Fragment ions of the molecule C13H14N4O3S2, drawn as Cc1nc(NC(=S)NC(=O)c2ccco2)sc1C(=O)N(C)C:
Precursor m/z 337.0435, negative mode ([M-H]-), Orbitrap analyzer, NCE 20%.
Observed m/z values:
strong (>30%): 184.0553 110.0248
medium (5-30%): 138.9973 278.0615 41.9982 209.0508
weak (<5%): 57.9754 190.0448 337.0455 111.0023
